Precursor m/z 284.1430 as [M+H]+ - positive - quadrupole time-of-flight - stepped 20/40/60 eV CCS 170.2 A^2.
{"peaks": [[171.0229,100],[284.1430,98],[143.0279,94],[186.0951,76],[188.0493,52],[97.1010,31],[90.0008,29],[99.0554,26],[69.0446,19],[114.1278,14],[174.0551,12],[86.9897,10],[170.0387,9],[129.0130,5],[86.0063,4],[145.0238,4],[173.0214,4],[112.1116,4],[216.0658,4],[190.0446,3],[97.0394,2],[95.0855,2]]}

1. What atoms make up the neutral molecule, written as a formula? C13H21N3O2S
2. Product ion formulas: 186.0951 C9H16NOS+, 171.0229 C6H7N2O2S+, 143.0279 C5H7N2OS+
3. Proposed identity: 2-{[(3-methyl-1,2,4-oxadiazol-5-yl)methyl]sulfanyl}-N-(4-methylcyclohexyl)acetamide
4. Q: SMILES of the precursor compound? Cc1noc(CSCC(=O)NC2CCC(C)CC2)n1
